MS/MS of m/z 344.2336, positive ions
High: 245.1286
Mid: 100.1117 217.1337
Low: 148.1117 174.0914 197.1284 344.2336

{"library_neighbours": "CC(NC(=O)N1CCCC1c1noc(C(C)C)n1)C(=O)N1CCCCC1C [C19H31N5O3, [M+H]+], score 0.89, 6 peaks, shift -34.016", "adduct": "[M+H]+", "neutral_mass": "343.2260", "formula": "C20H29N3O2", "fragments": "245.1286 C14H17N2O2+; 217.1337 C13H17N2O+; 174.0914 C11H12NO+; 100.1117 C6H14N+", "rdbe": "8", "groups": "amide; urea; benzene ring; piperidine; pyrrolidine", "smiles": "C1CC(c2ccccc2)N(C(=O)NC(C)C(=O)N2CCCCC2C)C1", "instrument": "Orbitrap ID-X", "collision_energy": "NCE 15"}
